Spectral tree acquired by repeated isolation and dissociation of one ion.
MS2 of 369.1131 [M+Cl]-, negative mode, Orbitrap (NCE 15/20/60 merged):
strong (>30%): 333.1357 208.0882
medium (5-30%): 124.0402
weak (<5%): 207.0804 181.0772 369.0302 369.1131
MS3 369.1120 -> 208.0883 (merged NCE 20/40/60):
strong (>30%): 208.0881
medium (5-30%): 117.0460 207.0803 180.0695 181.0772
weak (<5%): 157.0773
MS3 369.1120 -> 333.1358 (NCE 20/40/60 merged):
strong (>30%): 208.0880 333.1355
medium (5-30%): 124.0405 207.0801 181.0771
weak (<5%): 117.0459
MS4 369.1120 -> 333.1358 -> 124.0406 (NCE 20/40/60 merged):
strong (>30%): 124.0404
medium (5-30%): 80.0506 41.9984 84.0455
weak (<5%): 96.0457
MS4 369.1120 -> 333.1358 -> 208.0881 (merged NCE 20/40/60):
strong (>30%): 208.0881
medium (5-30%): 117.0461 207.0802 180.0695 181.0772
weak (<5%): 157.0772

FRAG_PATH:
C19H18ClN4O2- -(C6H8ClNO2)-> C13H10N3-
C19H18ClN4O2- -(ClH)-> C19H17N4O2- -(C13H11N3)-> C6H6NO2-
C19H18ClN4O2- -(ClH)-> C19H17N4O2- -(C6H7NO2)-> C13H10N3-
Deduce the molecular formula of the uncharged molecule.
C19H18N4O2
What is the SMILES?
O=C(CNC(=O)C1CC1)Nc1ccc(-n2cnc3ccccc32)cc1
